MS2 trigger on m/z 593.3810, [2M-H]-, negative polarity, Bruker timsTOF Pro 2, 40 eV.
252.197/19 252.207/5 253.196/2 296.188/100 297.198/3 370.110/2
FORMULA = C16H27NO4
FRAGMENTS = 296.188 C16H26NO4-; 252.197 C15H26NO2-
SMILES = CC(C)(CC1CCOCC1)C(=O)N1CCCC(C(=O)O)C1
NAME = 1-[2,2-dimethyl-3-(oxan-4-yl)propanoyl]piperidine-3-carboxylic acid
